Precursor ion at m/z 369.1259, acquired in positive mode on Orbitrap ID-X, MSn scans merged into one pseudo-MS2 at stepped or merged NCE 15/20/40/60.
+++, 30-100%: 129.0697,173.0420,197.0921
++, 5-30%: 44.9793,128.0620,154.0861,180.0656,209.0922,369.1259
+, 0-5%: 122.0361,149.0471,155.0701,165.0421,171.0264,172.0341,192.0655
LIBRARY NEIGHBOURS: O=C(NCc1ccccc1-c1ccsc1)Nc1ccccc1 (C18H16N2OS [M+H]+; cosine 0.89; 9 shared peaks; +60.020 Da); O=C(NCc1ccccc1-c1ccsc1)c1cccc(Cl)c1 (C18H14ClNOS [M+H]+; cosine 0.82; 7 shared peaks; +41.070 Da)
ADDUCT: [M+H]+
FORMULA: C20H20N2O3S
FRAGMENTS: 209.0922 C10H13N2O3+, 197.0921 C9H13N2O3+, 192.0655 C10H10NO3+, 180.0656 C9H10NO3+, 173.0420 C11H9S+, 154.0861 C8H12NO2+, 149.0471 C8H7NO2+, 122.0361 C7H6O2+
SMILES: COc1cc(NC(=O)NCc2ccccc2-c2ccsc2)cc(OC)c1
